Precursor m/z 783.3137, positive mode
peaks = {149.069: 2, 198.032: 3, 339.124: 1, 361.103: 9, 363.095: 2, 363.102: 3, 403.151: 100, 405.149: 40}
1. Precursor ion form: [2M+Na]+
2. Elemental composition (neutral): C18H25ClN4O3
3. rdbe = 8
4. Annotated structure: CC(C)Oc1ncc(C(=O)NC(C)(C)c2noc(C(C)(C)C)n2)cc1Cl
5. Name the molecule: N-[2-(5-tert-butyl-1,2,4-oxadiazol-3-yl)propan-2-yl]-5-chloro-6-(propan-2-yloxy)pyridine-3-carboxamide
6. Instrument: Bruker timsTOF Pro 2
7. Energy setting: 60 eV
8. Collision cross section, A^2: 280.2
